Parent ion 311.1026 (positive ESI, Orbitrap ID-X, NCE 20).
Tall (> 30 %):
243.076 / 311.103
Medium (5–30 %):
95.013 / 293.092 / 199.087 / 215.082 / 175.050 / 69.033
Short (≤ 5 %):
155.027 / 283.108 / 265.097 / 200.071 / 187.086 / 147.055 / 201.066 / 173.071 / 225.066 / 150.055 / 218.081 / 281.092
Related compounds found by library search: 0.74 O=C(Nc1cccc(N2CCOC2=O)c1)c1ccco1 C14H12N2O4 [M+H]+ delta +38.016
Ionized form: [M+H]+
Which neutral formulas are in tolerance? C17H14N2O4 (-0.1 ppm), C15H16F2N2OS (+0.6 ppm), C10H14N8O2S (-2.3 ppm); 29 CHNOPSFCl formulas within 5 ppm
Molecular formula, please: C17H14N2O4
Output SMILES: O=C(Nc1ccc(C)c(NC(=O)c2ccco2)c1)c1ccco1
Identify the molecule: N-[5-(2-furoylamino)-2-methylphenyl]-2-furamide
